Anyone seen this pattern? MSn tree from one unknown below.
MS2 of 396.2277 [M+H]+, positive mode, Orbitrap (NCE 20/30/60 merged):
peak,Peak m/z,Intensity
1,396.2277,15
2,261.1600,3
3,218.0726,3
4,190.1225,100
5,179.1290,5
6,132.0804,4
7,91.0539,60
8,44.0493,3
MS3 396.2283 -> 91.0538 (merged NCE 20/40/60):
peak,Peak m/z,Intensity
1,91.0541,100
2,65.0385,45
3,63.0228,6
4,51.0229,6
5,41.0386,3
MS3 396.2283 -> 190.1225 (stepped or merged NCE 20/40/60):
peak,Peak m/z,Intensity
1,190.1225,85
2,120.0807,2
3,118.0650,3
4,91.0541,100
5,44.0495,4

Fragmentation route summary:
C23H30N3O3+ -(C16H23N3O3)-> C7H7+
C23H30N3O3+ -(C11H14N2O2)-> C12H16NO+
{"formula": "C23H29N3O3", "smiles": "CC(NC(=O)C(c1ccccc1)N1CCC(O)CC1)C(=O)NCc1ccccc1"}
